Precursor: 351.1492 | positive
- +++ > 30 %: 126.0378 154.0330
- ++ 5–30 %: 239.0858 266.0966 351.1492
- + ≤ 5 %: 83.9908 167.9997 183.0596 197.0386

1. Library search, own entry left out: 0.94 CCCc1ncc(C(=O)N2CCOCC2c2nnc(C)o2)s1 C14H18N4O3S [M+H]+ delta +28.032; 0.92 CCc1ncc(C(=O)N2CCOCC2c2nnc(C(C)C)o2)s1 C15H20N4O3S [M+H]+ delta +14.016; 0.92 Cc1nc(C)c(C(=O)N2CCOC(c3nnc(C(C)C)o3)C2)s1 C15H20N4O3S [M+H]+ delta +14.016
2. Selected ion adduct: [M+H]+
3. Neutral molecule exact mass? 350.1413
4. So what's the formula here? C16H22N4O3S
5. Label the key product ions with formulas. 239.0858 C11H15N2O2S+, 183.0596 C8H11N2OS+, 154.0330 C7H8NOS+, 126.0378 C6H8NS+, 83.9908 C3H2NS+
6. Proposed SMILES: N1(C(=O)c2cnc(CCC)s2)CCOCC1c1nnc(C(C)C)o1
7. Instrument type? Bruker timsTOF Pro 2
8. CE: 20/40/60 eV combined
9. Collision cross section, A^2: 189.2
